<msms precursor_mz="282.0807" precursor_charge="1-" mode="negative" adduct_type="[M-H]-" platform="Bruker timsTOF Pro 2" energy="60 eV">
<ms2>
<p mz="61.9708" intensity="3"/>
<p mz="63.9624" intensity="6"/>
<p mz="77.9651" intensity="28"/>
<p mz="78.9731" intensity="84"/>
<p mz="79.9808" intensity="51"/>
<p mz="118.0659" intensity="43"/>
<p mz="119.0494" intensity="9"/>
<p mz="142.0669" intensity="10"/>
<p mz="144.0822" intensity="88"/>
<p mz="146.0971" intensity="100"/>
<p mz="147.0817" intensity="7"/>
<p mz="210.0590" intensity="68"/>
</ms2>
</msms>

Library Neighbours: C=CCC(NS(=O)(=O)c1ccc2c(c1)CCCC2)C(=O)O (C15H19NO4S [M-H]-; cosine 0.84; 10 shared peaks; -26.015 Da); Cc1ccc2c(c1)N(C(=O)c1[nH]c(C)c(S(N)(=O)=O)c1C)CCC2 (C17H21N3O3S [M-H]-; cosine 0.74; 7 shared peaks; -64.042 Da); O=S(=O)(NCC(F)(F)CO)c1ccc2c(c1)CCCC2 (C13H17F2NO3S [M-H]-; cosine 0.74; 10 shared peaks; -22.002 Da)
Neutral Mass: 283.0878
Formula: C13H17NO4S
Rdbe: 6
Smiles: O=C(O)CCNS(=O)(=O)c1ccc2c(c1)CCCC2
Name: 3-(5,6,7,8-tetrahydronaphthalene-2-sulfonamido)propanoic acid
